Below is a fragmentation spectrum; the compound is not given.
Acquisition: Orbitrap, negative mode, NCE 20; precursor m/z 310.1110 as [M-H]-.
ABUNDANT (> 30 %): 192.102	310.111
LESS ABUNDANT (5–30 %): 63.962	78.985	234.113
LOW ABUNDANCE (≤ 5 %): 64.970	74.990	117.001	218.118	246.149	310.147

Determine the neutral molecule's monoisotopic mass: 311.1191. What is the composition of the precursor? C15H20NO4S-. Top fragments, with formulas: 246.149 C15H20NO2-, 192.102 C11H14NO2-, 78.985 CH3O2S-, 63.962 O2S-. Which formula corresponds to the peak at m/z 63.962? O2S-. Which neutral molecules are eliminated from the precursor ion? O2S (sulfur dioxide) to 246.149. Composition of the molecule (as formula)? C15H21NO4S. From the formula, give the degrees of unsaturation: 6. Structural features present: amide, sulfone, benzene ring. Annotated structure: CCCCOc1ccc(C(=O)NC2CCS(=O)(=O)C2)cc1. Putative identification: 4-butoxy-N-(1,1-dioxidotetrahydrothiophen-3-yl)benzamide.
